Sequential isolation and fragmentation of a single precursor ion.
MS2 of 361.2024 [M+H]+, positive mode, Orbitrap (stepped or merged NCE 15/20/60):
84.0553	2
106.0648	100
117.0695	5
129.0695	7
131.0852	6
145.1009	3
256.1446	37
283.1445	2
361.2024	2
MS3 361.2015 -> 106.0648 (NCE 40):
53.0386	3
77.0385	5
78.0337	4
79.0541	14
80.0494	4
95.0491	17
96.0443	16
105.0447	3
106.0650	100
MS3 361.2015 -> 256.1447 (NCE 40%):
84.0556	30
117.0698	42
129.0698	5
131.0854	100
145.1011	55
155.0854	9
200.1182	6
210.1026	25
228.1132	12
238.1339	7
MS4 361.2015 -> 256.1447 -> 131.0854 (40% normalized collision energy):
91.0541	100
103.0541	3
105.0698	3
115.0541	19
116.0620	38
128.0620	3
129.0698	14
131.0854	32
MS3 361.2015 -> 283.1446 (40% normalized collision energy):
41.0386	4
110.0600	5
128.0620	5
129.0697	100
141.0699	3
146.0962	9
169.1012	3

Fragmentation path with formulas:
C22H25N4O+ -(C15H17N3O)-> C7H8N+
C22H25N4O+ -(C7H7N)-> C15H18N3O+ -(C5H7N3O)-> C10H11+
{"formula": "C22H24N4O", "smiles": "Cc1ccccc1C1(C(=O)Nc2ccn(CCc3ccncc3)n2)CCC1"}
